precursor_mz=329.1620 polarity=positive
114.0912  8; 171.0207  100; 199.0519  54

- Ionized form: [M+H]+
- Identify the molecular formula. C16H25ClN2O3
- Which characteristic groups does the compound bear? methoxy; secondary amine; tertiary amine; benzene ring; morpholine; aryl chloride
- State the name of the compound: N-(3-chloro-4-ethoxy-5-methoxybenzyl)-2-(morpholin-4-yl)ethanamine
- Can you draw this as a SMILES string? CCOc1c(Cl)cc(CNCCN2CCOCC2)cc1OC
- MS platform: Orbitrap ID-X
- CE: 30% (normalized)
